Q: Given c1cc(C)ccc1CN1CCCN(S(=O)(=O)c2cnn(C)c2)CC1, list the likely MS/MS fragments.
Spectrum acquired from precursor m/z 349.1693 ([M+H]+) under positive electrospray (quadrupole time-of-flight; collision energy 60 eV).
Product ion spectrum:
S (> 30 %) | 105.0701
M (5–30 %) | 77.0390 / 79.0544 / 103.0548
